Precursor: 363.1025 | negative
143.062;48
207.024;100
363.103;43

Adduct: [M-H]-
Formula: C17H20N2O5S
Smiles: O=C(O)C(CNS(=O)(=O)c1ccc2ncccc2c1)CC1CCOC1
Name: 2-[(oxolan-3-yl)methyl]-3-(quinoline-6-sulfonamido)propanoic acid
Instrument: Bruker timsTOF Pro 2
Collision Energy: 20/40/60 eV combined
Ccs: 184.6
